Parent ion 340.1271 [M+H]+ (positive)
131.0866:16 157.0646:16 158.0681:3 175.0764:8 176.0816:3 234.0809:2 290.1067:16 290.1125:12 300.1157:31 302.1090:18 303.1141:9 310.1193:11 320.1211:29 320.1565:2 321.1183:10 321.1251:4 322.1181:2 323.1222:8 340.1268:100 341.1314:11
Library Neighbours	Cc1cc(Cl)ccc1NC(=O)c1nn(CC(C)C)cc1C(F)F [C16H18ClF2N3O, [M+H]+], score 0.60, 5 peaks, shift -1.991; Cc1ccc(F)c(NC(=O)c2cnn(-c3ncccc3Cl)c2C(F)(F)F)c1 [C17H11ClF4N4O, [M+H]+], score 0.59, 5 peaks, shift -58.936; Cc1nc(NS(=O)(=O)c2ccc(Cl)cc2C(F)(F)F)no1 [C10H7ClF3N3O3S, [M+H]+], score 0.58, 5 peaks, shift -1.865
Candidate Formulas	C16H16F3N3O2 (+1.1 ppm), C13H17F4N3O3 (-2.3 ppm), C15H27Cl2NOS (+2.3 ppm), C14H27ClNO2PS (+2.8 ppm), C13H17N5O6 (+5.7 ppm); 65 CHNOPSFCl formulas within 10 ppm
Formula	C16H16F3N3O2
Precursor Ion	C16H17F3N3O2+
Fragments	320.1211 C16H16F2N3O2+, 302.1090 C16H14F2N3O+, 300.1157 C16H15FN3O2+
Neutral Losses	FH (hydrogen fluoride) to 320.1211
Rdbe	9
Smiles	Cn1ncc(NC(=O)c2cccc(C3CCOC3)c2)c1C(F)(F)F
Instrument	Bruker timsTOF Pro 2
Collision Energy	20 eV
